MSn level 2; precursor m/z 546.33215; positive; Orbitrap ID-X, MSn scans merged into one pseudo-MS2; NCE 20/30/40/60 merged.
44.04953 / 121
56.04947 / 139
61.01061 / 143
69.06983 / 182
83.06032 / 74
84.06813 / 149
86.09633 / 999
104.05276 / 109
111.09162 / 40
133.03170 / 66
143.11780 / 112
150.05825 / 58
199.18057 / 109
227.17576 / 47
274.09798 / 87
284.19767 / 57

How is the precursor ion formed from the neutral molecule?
[M+H]+
Candidate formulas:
C25H47N5O6S (+0.3 ppm), C33H49ClFNS (-1.7 ppm), C18H41F6N9O3 (+2.2 ppm), C29H53ClNO2PS (+4.7 ppm); 84 CHNOPSFCl formulas within 5 ppm
Candidate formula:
C25H47N5O6S
What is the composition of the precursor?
C25H48N5O6S+
For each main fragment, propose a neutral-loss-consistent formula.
86.09633 C5H12N+; 84.06813 C4H8N2+; 69.06983 C5H9+
What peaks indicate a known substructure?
86.09633 = leucine/isoleucine immonium
Suggested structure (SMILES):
CCC(C)C(N)C(=O)NC(C(=O)NCC(=O)NC(CC(C)C)C(=O)NC(CCSC)C(=O)O)C(C)CC
